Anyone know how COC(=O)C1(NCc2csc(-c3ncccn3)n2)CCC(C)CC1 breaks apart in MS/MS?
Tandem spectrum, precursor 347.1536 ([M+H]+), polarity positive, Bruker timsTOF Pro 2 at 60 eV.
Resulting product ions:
mass	Relative [%]
176.0284	100
164.0282	2
132.0563	5
106.0406	33
95.0860	4
79.0298	3
70.9959	24
